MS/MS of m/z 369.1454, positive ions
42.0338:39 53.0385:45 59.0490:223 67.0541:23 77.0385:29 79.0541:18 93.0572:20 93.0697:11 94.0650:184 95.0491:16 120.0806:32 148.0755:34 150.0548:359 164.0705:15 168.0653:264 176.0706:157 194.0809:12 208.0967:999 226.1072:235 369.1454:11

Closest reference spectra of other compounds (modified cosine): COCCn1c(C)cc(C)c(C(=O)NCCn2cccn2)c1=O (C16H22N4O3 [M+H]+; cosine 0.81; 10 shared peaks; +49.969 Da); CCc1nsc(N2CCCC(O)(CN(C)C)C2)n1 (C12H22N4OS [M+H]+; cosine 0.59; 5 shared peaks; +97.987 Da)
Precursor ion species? [M+H]+
Formula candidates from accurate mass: C20H20N2O5 (+2.4 ppm), C14H22F2N2O7 (-3.8 ppm), C17H24ClF3O3 (+4.1 ppm); 50 CHNOPSFCl formulas within 5 ppm
Proposed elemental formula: C20H20N2O5
Canonical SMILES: COCCn1c(C)cc(C)c(C(=O)Nc2ccc3occc(=O)c3c2)c1=O
Which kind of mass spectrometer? Orbitrap ID-X, MSn scans merged into one pseudo-MS2
CE: merged NCE 15/20/40/60
